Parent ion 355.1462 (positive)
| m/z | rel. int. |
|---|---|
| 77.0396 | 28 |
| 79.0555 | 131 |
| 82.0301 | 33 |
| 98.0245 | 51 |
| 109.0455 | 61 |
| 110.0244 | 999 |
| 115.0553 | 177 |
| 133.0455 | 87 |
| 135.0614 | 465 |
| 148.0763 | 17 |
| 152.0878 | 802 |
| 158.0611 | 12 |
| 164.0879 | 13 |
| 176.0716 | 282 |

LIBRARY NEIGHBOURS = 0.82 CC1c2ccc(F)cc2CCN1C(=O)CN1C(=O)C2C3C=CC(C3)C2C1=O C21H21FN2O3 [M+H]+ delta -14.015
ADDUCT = [M+H]+
FORMULA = C20H19FN2O3
PRECURSOR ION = C20H20FN2O3+
FRAGMENTS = 152.0878 C9H11FN+, 135.0614 C9H8F+, 133.0455 C9H6F+
SMILES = O=C(CN1C(=O)C2C3C=CC(C3)C2C1=O)NC1(c2ccc(F)cc2)CC1
INSTRUMENT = Bruker timsTOF Pro 2
COLLISION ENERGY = 40 eV
CCS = 181.6
